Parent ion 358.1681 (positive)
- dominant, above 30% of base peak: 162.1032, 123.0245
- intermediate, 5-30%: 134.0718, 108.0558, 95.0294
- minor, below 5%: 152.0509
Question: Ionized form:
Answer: [M+H]+
Question: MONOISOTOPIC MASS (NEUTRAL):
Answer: 357.1601
Question: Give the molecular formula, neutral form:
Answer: C18H20FN5O2
Question: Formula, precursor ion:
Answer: C18H21FN5O2+
Question: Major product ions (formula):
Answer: 134.0718 C7H8N3+, 123.0245 C7H4FO+, 108.0558 C5H6N3+, 95.0294 C6H4F+
Question: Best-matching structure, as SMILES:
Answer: c1(C(=O)NCC(=O)NC2CCCN(c3ncccn3)C2)ccc(F)cc1
Question: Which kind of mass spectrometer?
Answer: Bruker timsTOF Pro 2
Question: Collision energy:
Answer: 40 eV
Question: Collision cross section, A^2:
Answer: 177.8
